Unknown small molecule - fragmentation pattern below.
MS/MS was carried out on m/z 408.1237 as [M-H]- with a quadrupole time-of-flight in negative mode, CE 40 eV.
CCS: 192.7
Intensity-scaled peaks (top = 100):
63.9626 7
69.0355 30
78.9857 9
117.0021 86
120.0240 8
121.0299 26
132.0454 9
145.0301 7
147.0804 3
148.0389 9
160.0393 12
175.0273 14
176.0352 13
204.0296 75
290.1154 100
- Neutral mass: 409.1308
- Deduce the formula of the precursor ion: C18H22N3O6S-
- What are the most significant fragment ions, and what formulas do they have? 290.1154 C14H16N3O4-; 176.0352 C9H6NO3-; 148.0389 C8H6NO2-; 132.0454 C8H6NO-; 121.0299 C7H5O2-; 117.0021 C4H5O2S-; 78.9857 CH3O2S-; 69.0355 C4H5O-
- How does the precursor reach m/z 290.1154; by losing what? C4H6O2S
- Anyone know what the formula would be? C18H23N3O6S
- What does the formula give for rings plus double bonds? 9
- Resolved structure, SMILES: O=C(NCC(=O)N1CCN(C2CCS(=O)(=O)C2)CC1)c1ccc2c(c1)OCO2
- Compound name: N-{2-[4-(1,1-dioxo-1lambda6-thiolan-3-yl)piperazin-1-yl]-2-oxoethyl}-1,3-dioxaindane-5-carboxamide
